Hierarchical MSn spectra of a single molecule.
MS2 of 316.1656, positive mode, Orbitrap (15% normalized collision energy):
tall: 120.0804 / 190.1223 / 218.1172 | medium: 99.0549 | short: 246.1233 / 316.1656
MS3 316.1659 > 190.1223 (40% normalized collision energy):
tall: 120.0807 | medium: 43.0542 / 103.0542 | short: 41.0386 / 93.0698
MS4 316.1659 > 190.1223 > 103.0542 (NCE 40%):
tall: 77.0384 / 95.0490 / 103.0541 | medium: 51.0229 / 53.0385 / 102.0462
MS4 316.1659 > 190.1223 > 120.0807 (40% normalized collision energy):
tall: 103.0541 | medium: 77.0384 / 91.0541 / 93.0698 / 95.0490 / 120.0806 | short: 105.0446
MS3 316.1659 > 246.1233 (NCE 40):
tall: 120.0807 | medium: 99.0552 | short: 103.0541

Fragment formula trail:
C17H22N3O3+ -(C5H6N2O2)-> C12H16NO+ -(C4H9NO)-> C8H7+
C17H22N3O3+ -(C5H6N2O2)-> C12H16NO+ -(C4H6O)-> C8H10N+
C17H22N3O3+ -(C4H6O)-> C13H16N3O2+
{"adduct": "[M+H]+", "formula": "C17H21N3O3", "smiles": "Cc1cc(NC(=O)C(Cc2ccccc2)NC(=O)C(C)C)no1"}
